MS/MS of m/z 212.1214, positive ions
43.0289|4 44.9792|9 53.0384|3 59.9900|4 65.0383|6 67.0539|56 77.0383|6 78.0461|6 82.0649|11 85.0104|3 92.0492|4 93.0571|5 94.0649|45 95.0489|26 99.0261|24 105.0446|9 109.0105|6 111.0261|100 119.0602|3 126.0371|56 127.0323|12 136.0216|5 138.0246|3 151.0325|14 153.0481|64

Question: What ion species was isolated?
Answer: [M+H]+
Question: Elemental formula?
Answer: C10H17N3S
Question: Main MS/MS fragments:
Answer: 153.0481 C7H9N2S+, 151.0325 C7H7N2S+, 127.0323 C5H7N2S+, 126.0371 C6H8NS+, 67.0539 C5H7+
Question: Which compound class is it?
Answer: Organic nitrogen compounds > Organonitrogen compounds > Amines
Question: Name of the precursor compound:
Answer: pramipexole
Question: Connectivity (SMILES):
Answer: CCCNC1CCc2nc(N)sc2C1
Question: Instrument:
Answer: Orbitrap ID-X
Question: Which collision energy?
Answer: NCE 60
